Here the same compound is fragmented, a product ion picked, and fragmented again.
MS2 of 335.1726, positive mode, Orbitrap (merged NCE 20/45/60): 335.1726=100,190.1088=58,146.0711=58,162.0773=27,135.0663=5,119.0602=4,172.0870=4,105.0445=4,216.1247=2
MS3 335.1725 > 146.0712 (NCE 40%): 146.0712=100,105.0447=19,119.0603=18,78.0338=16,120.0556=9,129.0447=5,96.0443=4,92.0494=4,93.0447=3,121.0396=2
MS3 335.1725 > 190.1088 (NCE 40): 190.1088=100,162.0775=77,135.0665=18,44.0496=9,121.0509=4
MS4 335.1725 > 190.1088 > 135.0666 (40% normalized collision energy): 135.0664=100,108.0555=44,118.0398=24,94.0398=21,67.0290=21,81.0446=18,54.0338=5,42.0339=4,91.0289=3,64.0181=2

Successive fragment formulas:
C17H19N8+ -(C9H11N5)-> C8H8N3+
C17H19N8+ -(C8H7N3)-> C9H12N5+ -(C3H5N)-> C6H7N4+
- The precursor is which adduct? [M+H]+
- Anyone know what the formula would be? C17H18N8
- Suggested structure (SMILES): CCn1cnc2c(N3CCN(c4ncccc4C#N)CC3)ncnc21
